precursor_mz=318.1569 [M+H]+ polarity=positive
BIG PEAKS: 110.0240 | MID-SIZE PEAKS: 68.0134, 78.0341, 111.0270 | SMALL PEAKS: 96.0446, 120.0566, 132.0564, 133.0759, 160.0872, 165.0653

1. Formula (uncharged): C15H19N5O3
2. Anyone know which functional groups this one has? amide; methoxy; pyrrolidine
3. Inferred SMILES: COC1CC(c2nc(C3CC3)n[nH]2)N(C(=O)c2ncoc2C)C1
4. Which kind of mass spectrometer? Bruker timsTOF Pro 2
5. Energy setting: 60 eV
6. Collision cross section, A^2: 174.3
